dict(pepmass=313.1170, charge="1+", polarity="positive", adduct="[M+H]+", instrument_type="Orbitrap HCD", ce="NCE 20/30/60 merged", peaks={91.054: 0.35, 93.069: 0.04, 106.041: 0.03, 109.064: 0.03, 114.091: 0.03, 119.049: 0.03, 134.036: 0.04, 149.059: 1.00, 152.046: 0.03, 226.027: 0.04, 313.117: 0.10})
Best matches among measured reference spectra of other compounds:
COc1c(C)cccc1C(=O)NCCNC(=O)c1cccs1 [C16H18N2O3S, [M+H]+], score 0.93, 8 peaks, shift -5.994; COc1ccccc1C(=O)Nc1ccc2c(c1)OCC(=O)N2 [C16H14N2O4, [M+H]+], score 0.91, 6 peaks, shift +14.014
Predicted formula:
C17H16N2O4
Fragment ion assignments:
149.059 C9H9O2+; 134.036 C8H6O2+; 119.049 C8H7O+; 109.064 C7H9O+; 106.041 C7H6O+; 93.069 C7H9+; 91.054 C7H7+
Please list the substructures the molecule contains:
amide, lactam, methoxy, benzene ring
Canonical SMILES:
COc1c(C)cccc1C(=O)Nc1ccc2c(c1)NC(=O)CO2
